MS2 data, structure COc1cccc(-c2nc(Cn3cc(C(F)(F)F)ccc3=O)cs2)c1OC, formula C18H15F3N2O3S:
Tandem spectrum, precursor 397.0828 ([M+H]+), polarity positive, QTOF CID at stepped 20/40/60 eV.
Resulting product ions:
m/z|Relative intensity
397.084|37
236.056|6
234.059|100
219.035|8
203.039|2
201.077|2
200.071|3
190.086|2
164.071|16
149.047|5
137.060|9
70.995|11
